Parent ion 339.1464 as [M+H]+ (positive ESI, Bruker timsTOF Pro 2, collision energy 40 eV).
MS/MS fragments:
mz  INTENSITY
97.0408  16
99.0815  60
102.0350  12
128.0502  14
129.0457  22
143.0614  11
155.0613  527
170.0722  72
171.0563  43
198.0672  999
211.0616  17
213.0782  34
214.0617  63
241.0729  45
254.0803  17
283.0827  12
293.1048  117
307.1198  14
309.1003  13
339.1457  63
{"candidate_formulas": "C11H24ClN6O2P (+1.3 ppm), C18H18N4O3 (+3.6 ppm), C10H22N6O5S (+5.6 ppm), C13H24F2N4S2 (-5.7 ppm), C15H24F2O4S (+8.2 ppm); 51 CHNOPSFCl formulas within 10 ppm", "formula": "C18H18N4O3", "precursor_ion": "C18H19N4O3+", "rdbe": "12", "smiles": "COC(C)(c1nc(-c2ccc(Oc3ncccn3)cc2)no1)C1CC1", "name": "2-{4-[5-(1-cyclopropyl-1-methoxyethyl)-1,2,4-oxadiazol-3-yl]phenoxy}pyrimidine"}
